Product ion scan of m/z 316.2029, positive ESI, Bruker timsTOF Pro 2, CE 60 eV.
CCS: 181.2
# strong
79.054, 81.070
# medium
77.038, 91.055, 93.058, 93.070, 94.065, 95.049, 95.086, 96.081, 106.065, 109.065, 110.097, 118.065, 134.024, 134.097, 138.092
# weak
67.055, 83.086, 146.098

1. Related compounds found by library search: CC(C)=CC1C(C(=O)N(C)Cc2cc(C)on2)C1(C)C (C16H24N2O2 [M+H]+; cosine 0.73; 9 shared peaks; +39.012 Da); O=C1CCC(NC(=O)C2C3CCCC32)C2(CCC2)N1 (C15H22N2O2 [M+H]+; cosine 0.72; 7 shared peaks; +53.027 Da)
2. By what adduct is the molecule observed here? [M+H]+
3. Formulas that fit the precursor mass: C10H27ClFN7O (+2.1 ppm), C16H30NO3P (-2.2 ppm), C8H26FN9OS (-2.8 ppm), C17H30ClNO2 (-2.8 ppm), C18H25N3O2 (+3.0 ppm); 19 CHNOPSFCl formulas within 10 ppm
4. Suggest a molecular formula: C18H25N3O2
5. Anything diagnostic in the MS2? 77.038 = phenyl
6. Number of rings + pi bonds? 8
7. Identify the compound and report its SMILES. CC1Cc2ccccc2N1C(=O)CNC1CCCCC1C(N)=O
8. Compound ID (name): 2-{[2-(2-methyl-2,3-dihydro-1H-indol-1-yl)-2-oxoethyl]amino}cyclohexane-1-carboxamide
